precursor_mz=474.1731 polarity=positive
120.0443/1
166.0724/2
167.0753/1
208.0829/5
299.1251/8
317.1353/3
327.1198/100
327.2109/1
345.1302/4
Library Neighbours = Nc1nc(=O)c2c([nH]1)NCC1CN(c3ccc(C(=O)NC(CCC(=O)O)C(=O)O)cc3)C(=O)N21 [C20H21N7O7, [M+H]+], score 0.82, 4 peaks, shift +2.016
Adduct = [M+H]+
Neutral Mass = 473.1659
Formula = C20H23N7O7
Precursor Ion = C20H24N7O7+
Neutral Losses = C5H7NO3 (pyroglutamic acid) to 345.1302
Np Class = Alkaloids > Pseudoalkaloids
Name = Calcium levofolinate
Smiles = N(CC1CNc2[nH]c(N)nc(=O)c2N1C=O)c1ccc(C(=O)NC(CCC(=O)O)C(=O)O)cc1
Main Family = Hominidae
Instrument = Orbitrap ID-X
Collision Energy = NCE 30
